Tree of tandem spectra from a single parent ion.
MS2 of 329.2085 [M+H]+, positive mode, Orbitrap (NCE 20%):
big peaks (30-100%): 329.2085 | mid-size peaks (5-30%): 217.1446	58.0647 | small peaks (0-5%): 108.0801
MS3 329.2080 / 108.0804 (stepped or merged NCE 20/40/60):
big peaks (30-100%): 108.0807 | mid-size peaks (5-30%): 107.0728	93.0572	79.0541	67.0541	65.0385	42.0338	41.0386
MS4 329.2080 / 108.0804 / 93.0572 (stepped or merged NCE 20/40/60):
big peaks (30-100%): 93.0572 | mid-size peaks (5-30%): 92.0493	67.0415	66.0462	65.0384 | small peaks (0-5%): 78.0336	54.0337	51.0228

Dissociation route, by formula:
C17H25N6O+, minus C10H15N5O gives C7H10N+, minus CH3 gives C6H7N+
FORMULA	C17H24N6O
SMILES	Cc1ccc(N2CC3CN(Cc4nc(C(C)C)no4)CC3C2)nn1
